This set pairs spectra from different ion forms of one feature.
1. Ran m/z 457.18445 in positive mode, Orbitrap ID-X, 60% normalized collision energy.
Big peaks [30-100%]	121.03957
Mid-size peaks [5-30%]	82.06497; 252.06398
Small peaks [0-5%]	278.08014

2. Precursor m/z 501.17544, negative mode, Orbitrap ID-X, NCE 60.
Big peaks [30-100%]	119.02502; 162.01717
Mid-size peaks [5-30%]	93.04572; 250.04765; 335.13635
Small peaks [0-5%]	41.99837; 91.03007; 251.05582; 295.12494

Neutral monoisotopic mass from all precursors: 456.1772 from 457.18445 as [M+H]+; 456.1772 from 501.17544 as [M+HCOO]-.
Which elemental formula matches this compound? C24H23F3N4O2. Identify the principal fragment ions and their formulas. from the [M+HCOO]- precursor, 162.01717 C6H3F3NO-; 119.02502 C6H3N2O-; 93.04572 C5H5N2-; 41.99837 CNO-. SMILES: O=C(Nc1cccnc1)N1CCC(Cc2cccc(Oc3ccc(C(F)(F)F)cn3)c2)CC1.
